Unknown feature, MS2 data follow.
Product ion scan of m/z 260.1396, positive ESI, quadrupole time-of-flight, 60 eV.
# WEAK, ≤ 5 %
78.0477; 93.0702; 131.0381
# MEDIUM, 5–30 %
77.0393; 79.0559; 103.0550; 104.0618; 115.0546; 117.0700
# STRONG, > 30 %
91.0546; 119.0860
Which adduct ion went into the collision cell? [M+H]+. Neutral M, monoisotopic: 259.1321. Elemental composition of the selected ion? C14H18N3O2+. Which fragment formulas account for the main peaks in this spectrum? 119.0860 C9H11+; 104.0618 C8H8+; 103.0550 C8H7+; 91.0546 C7H7+; 77.0393 C6H5+. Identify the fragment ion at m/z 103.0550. C8H7+. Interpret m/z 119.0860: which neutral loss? C5H7N3O2. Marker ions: 91.0546 = benzyl/tropylium, 77.0393 = phenyl. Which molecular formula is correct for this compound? C14H17N3O2. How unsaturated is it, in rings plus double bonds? 8. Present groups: amide; benzene ring. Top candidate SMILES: Cc1noc(C(=O)N(C)Cc2c(C)cccc2C)n1.
